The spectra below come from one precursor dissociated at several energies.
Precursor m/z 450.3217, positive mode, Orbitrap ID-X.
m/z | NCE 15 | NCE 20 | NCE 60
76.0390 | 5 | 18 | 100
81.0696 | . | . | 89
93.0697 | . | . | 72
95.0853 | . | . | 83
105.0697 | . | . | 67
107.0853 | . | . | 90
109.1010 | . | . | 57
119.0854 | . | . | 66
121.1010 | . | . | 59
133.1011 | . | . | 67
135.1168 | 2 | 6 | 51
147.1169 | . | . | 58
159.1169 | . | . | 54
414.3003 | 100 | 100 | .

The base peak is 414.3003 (C26H40NO3+) when the collision energy is low and 76.0390 (C2H6NO2+) when it is high.
1. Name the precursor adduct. [M+H]+
2. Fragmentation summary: 414.3003 C26H40NO3+, 159.1169 C12H15+, 147.1169 C11H15+, 135.1168 C10H15+, 133.1011 C10H13+, 121.1010 C9H13+, 119.0854 C9H11+, 109.1010 C8H13+
3. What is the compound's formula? C26H43NO5
4. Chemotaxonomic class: Lipids and lipid-like molecules > Steroids and steroid derivatives > Bile acids, alcohols and derivatives
5. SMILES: C(CC(C)C1CCC2C3CCC4CC(O)CCC4(C)C3CC(O)C12C)C(=O)NCC(=O)O
6. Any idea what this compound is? Glycodeoxycholic acid
